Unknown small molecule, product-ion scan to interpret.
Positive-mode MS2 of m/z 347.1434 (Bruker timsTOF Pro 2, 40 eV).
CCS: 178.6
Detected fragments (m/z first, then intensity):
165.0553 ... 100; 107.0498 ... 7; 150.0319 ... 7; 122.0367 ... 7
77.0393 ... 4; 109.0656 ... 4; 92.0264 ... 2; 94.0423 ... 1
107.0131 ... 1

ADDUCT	[M+H]+
FORMULA	C18H22N2O3S
SMILES	COc1ccc(OC)c(C(=O)N2CCC(c3nc(C)cs3)CC2)c1
